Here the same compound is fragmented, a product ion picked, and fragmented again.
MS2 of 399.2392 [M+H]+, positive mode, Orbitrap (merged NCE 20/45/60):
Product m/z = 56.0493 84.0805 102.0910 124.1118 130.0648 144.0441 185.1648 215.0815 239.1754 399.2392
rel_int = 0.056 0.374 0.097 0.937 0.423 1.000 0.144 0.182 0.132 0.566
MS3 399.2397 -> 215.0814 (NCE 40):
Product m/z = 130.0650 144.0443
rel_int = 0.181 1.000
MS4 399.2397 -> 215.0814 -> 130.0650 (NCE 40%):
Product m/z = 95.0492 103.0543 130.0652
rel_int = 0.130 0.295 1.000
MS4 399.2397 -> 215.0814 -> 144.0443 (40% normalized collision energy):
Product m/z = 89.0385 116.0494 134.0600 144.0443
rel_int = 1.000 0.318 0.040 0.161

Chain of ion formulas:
C22H31N4O3+ -(C10H20N2O)-> C12H11N2O2+ -(C3H5NO)-> C9H6NO+
Q: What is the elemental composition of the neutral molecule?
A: C22H30N4O3
Q: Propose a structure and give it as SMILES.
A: CC1(O)CCN(C2CCN(C(=O)CCNC(=O)c3cc4ccccc4[nH]3)CC2)C1
